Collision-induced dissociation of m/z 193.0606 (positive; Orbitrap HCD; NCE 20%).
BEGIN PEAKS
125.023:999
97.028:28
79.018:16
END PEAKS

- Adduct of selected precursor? [M+H]+
- Formulas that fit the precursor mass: C7H10F2N2S (+0.2 ppm), C9H8N2O3 (-0.9 ppm)
- Identify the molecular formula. C9H8N2O3
- What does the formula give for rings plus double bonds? 7
- Identify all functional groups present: carboxylic acid, furan, pyrazole
- Proposed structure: O=C(O)c1ccc(Cn2cccn2)o1
